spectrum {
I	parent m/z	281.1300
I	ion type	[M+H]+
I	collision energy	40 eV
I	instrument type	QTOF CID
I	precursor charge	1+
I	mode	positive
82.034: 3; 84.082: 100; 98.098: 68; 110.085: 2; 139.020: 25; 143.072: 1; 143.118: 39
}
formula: C14H17FN2O3
smiles: CN(C(=O)c1c(O)cccc1F)C1CCCCNC1=O
